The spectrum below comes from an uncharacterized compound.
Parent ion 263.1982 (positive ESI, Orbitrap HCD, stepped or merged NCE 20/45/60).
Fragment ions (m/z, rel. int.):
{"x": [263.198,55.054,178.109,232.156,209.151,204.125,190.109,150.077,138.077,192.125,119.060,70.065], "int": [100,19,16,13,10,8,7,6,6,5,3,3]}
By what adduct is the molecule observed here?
[M+H]+
Composition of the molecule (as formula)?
C13H22N6
What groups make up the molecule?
secondary amine; aniline nitrogen; pyrrolidine; pyrimidine
Give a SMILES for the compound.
CNC1CCN(c2cc(NCC3CC3)nc(N)n2)C1
Known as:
Adriforant
